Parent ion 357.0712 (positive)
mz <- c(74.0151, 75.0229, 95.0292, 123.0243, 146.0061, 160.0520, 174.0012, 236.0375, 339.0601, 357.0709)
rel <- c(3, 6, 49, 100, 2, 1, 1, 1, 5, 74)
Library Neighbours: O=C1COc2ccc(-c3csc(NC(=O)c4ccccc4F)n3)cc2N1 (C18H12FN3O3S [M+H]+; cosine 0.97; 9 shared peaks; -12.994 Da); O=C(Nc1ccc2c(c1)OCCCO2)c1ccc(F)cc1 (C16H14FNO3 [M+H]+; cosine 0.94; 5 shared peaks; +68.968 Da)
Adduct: [M+H]+
Formula: C18H13FN2O3S
Fragments: 339.0601 C18H12FN2O2S+; 123.0243 C7H4FO+; 95.0292 C6H4F+; 75.0229 C6H3+; 74.0151 C6H2+
Smiles: c1(F)ccc(C(=O)Nc2nc(-c3ccc4c(c3)OCCO4)cs2)cc1
Instrument: Bruker timsTOF Pro 2
Collision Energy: stepped 20/40/60 eV
Ccs: 184.5
